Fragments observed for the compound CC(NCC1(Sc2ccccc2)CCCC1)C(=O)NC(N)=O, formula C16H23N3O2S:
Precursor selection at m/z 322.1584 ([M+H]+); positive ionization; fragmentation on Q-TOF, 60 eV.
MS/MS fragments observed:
| m/z | rel. int. |
|---|---|
| 77.0398 | 31 |
| 79.0556 | 72 |
| 81.0712 | 92 |
| 91.0554 | 5 |
| 109.0116 | 7 |
| 116.0632 | 6 |
| 123.0273 | 100 |
| 135.0271 | 4 |
Ion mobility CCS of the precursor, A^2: 176.7
